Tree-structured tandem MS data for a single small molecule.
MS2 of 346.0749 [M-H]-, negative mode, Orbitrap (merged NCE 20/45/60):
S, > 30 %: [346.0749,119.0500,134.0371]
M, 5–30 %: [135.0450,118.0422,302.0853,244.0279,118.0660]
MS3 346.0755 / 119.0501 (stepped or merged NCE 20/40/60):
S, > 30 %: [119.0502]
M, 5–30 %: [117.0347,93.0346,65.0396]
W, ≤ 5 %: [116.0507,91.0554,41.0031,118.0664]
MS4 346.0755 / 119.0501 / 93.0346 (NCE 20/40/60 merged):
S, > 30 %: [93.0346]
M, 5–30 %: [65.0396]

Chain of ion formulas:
C17H16NO5S-, minus C9H9NO4S gives C8H7O-, minus C2H2 gives C6H5O-
formula: C17H17NO5S
smiles: O=C(O)c1cccc(CCNS(=O)(=O)c2ccc3c(c2)CCO3)c1
name: 3-[2-(2,3-dihydro-1-benzofuran-5-sulfonamido)ethyl]benzoic acid
